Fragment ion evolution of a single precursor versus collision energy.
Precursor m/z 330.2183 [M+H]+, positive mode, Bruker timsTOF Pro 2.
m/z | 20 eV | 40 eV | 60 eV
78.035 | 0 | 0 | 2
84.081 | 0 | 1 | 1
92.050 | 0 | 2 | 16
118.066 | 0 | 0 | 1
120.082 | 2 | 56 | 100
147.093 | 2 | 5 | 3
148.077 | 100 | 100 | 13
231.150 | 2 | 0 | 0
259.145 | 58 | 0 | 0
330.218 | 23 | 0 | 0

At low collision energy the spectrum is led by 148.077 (C9H10NO+); at high energy, 120.082 (C8H10N+) takes over.
Formula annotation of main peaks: 259.145 C15H19N2O2+; 148.077 C9H10NO+; 120.082 C8H10N+; 92.050 C6H6N+
What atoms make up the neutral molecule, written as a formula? C19H27N3O2
Resolved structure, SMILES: O=C(CCCc1ccccn1)NC1(C(=O)NCC2CC2)CCCC1
